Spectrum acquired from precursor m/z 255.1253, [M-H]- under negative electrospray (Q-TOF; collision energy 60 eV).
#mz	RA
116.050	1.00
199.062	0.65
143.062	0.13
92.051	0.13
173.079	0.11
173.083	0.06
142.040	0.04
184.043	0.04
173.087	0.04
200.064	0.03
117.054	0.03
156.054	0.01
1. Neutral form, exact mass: 256.1324
2. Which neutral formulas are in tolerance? C14H16N4O (+0.6 ppm), C12H21N2O2P (-5.8 ppm), C8H18F2N4O3 (-8.3 ppm); 14 CHNOPSFCl formulas within 10 ppm
3. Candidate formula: C14H16N4O
4. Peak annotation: 199.062 C10H7N4O-, 173.083 C9H9N4-, 143.062 C9H7N2-, 142.040 C8H4N3-, 92.051 C6H6N-
5. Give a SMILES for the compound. Cc1cc(-c2cc(NC(=O)C3(C)CC3)[nH]n2)ccn1
